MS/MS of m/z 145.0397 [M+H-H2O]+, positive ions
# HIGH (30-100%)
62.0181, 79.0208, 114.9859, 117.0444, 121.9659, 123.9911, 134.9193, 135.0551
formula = C8H6N2O2
instrument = Orbitrap ID-X
collision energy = NCE 20%
